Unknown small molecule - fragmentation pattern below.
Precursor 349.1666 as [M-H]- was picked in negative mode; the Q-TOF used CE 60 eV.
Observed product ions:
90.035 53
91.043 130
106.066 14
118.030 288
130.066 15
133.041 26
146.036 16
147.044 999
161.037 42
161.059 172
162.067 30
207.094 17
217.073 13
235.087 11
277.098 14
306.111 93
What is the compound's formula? C20H22N4O2
Which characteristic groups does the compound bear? amide; benzene ring; pyridine; pyrazole
Canonical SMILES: Cc1cc(C(=O)NCC2(c3ccccc3)CCC2)c2c(=O)[nH]n(C)c2n1
